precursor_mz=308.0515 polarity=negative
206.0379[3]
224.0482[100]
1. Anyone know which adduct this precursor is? [M-H]-
2. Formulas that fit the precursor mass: C15H16ClNO2S (-0.8 ppm), C7H11F4N3O6 (+1.2 ppm), C10H13F2N3O4S (-2.3 ppm); 34 CHNOPSFCl formulas within 5 ppm
3. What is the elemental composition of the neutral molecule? C15H16ClNO2S
4. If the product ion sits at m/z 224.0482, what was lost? C4H4S
5. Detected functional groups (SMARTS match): amide, alcohol, benzene ring, thiophene, aryl chloride
6. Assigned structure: O=C(CCc1cccc(Cl)c1)NCC(O)c1cccs1
7. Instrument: Orbitrap ID-X
8. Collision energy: 20% (normalized)
